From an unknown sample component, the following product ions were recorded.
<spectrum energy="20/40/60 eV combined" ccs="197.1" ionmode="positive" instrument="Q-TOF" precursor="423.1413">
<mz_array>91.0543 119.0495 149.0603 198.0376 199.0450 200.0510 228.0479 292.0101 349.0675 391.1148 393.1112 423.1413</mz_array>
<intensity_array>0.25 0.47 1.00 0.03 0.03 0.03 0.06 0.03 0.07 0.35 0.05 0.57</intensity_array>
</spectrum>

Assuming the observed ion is [M+H]+, M is 423.1413 - 1.0073 = 422.1340 Da.
Mass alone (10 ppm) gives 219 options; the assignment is C20H26N2O4S2, error +1.5 ppm, RDBE 9.
Breaking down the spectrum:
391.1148 C19H23N2O3S2+, loss of methanol (CH4O)
349.0675 C16H17N2O3S2+, loss of C4H10O
292.0101 C13H10NO3S2+, loss of C7H17NO
228.0479 C13H10NOS+, loss of C7H17NO3S
149.0603 C9H9O2+, loss of C11H18N2O2S2
119.0495 C8H7O+, loss of C12H20N2O3S2
91.0543 C7H7+, loss of C13H20N2O4S2; benzyl/tropylium
Cleavage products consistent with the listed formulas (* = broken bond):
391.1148 *C(=O)c1cccc(CSc2ccc(S(=O)(=O)N(C(C)C)C(C)C)cn2)c1
292.0101 *C(=O)c1cccc(CSc2ccc(S(*)(=O)=O)cn2)c1
228.0479 *C(=O)c1cccc(CSc2ccc(*)cn2)c1
149.0603 *Cc1cccc(C(=O)OC)c1
Solution: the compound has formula C20H26N2O4S2 and SMILES COC(=O)c1cccc(CSc2ccc(S(=O)(=O)N(C(C)C)C(C)C)cn2)c1.
